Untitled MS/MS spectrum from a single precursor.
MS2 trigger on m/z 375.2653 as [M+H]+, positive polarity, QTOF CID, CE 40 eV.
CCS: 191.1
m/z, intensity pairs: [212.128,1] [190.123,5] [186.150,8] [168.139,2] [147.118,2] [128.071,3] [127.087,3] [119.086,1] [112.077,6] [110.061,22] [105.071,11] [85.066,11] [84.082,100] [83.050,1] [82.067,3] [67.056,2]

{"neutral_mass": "374.2569", "precursor_ion": "C22H35N2O3+", "fragments": "186.150 C10H20NO2+, 110.061 C6H8NO+, 105.071 C8H9+, 85.066 C5H9O+, 84.082 C5H10N+", "diagnostic_ions": "84.082 = tetrahydropyridinium (piperidine type)", "formula": "C22H34N2O3", "rdbe": "7", "groups": "urea; benzene ring; piperidine", "smiles": "Cc1cccc(C(C)(C)CNC(=O)N2CCC(OCC3CCCO3)CC2)c1", "name": "N-[2-methyl-2-(3-methylphenyl)propyl]-4-[(oxolan-2-yl)methoxy]piperidine-1-carboxamide"}
